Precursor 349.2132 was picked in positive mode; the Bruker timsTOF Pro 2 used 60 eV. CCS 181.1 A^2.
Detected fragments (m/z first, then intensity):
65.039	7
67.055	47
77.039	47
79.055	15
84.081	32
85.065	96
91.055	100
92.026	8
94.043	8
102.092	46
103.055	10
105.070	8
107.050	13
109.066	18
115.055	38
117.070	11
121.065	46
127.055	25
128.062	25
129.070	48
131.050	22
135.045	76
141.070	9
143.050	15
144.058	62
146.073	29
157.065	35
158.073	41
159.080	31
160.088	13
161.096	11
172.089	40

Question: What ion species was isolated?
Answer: [M+H]+
Question: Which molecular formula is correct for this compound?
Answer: C19H28N2O4
Question: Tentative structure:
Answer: COc1ccccc1C1(CNC(=O)NCC2CCCO2)CCOCC1
Question: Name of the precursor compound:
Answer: 1-{[4-(2-methoxyphenyl)oxan-4-yl]methyl}-3-[(oxolan-2-yl)methyl]urea
